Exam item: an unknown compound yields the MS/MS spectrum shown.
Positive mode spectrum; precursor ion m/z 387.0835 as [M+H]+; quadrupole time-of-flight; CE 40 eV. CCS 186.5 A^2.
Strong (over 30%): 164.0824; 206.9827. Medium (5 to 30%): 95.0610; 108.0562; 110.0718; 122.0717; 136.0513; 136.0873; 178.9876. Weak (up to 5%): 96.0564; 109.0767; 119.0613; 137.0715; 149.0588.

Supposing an [M+H]+ ion, M works out to 387.0835 - 1.0073 = 386.0762 Da.
196 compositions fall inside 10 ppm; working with C16H14ClF3N4O2 (+1.3 ppm; RDBE 10).
Can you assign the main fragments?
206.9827 C8H3ClF3O+, loss of C8H12N4O
178.9876 C7H3ClF3+, loss of C9H12N4O2
164.0824 C8H10N3O+, loss of C8H5ClF3NO
136.0873 C7H10N3+, loss of C9H5ClF3NO2
122.0717 C6H8N3+, loss of C10H7ClF3NO2
110.0718 C5H8N3+, loss of C11H7ClF3NO2
108.0562 C5H6N3+, loss of C11H9ClF3NO2
The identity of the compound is O=C1C(NC(=O)c2ccc(C(F)(F)F)cc2Cl)CCN1c1cnn(C)c1, formula C16H14ClF3N4O2.
